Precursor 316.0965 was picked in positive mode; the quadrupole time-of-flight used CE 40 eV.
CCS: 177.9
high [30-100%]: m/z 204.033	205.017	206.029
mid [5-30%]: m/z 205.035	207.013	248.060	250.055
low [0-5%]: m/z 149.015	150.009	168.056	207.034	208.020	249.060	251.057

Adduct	[M+H]+
Formula	C15H14ClN5O
Smiles	O=C(NCCn1ccnc1)c1cc(-c2ccccc2Cl)[nH]n1
